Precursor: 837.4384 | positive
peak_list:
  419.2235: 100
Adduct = [2M+H]+
Neutral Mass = 418.2151
Formula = C20H30N6O2S
Rdbe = 9
Instrument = Bruker timsTOF Pro 2
Collision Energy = 40 eV
Ccs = 284.3
